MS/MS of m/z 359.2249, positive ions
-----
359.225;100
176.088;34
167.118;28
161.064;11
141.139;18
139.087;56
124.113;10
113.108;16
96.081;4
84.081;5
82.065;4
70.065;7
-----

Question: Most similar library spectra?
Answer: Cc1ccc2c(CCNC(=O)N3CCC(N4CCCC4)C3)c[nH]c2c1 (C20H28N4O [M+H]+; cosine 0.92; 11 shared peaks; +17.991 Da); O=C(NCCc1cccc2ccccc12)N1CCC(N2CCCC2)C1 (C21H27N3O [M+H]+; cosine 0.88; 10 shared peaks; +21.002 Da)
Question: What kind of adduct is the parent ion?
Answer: [M+H]+
Question: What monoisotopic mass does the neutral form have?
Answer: 358.2169
Question: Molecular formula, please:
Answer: C20H27FN4O
Question: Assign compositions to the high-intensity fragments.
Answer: 176.088 C11H11FN+, 167.118 C9H15N2O+, 139.087 C7H11N2O+
Question: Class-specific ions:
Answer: 70.065 = pyrrolinium (proline/pyrrolidine immonium)
Question: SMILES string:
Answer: Cn1cc(CCNC(=O)N2CCC(N3CCCC3)C2)c2ccc(F)cc21
Question: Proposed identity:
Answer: N-[2-(6-fluoro-1-methyl-1H-indol-3-yl)ethyl]-[1,3'-bipyrrolidine]-1'-carboxamide
Question: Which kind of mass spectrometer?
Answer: Bruker timsTOF Pro 2
Question: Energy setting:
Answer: stepped 20/40/60 eV
Question: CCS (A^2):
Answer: 174.3
